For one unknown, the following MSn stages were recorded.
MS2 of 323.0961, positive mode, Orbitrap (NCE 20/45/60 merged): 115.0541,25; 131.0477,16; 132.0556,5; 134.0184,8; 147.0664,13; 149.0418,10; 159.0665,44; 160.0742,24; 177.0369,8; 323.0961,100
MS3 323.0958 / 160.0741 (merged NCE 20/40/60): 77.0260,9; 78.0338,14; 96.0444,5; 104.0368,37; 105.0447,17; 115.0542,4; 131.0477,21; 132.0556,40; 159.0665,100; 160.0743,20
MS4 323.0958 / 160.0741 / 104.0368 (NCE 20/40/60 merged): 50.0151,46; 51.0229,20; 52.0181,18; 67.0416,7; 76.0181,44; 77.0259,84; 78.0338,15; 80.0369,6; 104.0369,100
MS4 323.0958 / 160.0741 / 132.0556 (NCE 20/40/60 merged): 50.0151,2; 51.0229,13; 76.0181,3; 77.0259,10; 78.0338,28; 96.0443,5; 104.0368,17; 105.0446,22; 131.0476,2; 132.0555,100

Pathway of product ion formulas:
C17H15N4OS+, minus C9H7OS gives C8H8N4+, minus C2H4N2 gives C6H4N2+
C17H15N4OS+, minus C9H7OS gives C8H8N4+, minus CH2N gives C7H6N3+
Fragmented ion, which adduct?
[M+H]+
What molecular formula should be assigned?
C17H14N4OS
Which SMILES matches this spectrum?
c1coc(C(CNc2ncnc3ncccc23)c2ccsc2)c1
